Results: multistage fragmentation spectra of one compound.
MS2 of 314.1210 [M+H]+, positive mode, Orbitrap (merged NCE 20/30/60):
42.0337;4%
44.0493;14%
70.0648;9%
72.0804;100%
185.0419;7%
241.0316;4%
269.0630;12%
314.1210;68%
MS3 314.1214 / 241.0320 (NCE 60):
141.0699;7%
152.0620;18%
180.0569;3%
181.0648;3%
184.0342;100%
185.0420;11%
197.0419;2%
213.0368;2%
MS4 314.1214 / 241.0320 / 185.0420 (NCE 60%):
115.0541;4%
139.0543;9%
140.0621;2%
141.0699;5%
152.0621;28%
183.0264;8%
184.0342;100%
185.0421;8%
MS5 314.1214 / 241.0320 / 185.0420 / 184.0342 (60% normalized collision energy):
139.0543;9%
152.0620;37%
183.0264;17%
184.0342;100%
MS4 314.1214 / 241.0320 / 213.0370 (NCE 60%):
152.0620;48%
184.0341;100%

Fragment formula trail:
C18H20NO2S+, minus C4H11N gives C14H9O2S+, minus C2O2 gives C12H9S+, minus H gives C12H8S+
C18H20NO2S+, minus C4H11N gives C14H9O2S+, minus CO gives C13H9OS+
What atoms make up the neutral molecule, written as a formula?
C18H19NO2S
Structure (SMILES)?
CN(C)CCOc1ccc2c(c1)Sc1ccccc1CC2=O
